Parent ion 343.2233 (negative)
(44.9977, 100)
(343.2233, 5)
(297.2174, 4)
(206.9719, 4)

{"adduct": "[M+HCOO]-", "candidate_formulas": "C16H30N2O3 (-1.8 ppm), C9H27FN8O2 (+3.3 ppm)", "formula": "C16H30N2O3", "fragments": "297.2174 C16H29N2O3-", "groups": "alcohol, urea", "smiles": "CC1(C)CCCN(C(=O)NCCC2(O)CCOCC2)CC1", "instrument": "Orbitrap ID-X", "collision_energy": "NCE 15%"}
